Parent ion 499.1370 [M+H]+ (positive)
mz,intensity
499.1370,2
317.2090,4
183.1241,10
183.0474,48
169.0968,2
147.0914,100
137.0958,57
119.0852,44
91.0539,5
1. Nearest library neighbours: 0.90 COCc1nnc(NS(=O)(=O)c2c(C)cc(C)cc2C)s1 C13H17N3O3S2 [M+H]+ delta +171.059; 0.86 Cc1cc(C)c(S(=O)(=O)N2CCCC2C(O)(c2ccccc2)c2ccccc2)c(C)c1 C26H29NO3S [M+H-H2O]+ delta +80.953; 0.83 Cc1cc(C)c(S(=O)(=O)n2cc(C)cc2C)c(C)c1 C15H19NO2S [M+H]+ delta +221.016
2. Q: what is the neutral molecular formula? C25H26N2O5S2
3. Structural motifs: benzene ring, imidazole
4. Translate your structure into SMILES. Cc1cc(C)c(S(=O)(=O)n2c(=O)n(S(=O)(=O)c3cc(C)c(C)cc3C)c3ccccc32)cc1C
5. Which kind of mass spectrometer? Orbitrap ID-X
6. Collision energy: NCE 30%
